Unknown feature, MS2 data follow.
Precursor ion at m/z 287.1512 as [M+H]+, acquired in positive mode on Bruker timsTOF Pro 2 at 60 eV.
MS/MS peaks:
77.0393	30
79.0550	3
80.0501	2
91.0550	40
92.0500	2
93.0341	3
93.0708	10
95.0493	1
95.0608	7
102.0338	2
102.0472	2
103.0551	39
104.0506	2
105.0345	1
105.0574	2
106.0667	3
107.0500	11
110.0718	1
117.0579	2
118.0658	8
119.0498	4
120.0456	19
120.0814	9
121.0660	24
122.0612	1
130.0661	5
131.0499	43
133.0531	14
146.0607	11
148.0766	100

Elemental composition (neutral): C15H18N4O2
Known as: N-(1,5-dimethyl-1H-pyrazol-4-yl)-2,3,4,5-tetrahydro-1,4-benzoxazepine-5-carboxamide
Which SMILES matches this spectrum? c1ccc2c(c1)OCCNC2C(=O)Nc1cnn(C)c1C
